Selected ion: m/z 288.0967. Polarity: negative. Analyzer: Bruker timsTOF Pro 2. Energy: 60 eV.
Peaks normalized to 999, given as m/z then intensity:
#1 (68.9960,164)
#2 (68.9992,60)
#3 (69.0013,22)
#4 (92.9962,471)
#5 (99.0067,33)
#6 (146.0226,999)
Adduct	[M-H]-
Formula	C12H14F3N3O2
Rdbe	6
Groups	amide, pyridine, trifluoromethyl
Smiles	CC(C)NC(=O)CNC(=O)c1cccnc1C(F)(F)F
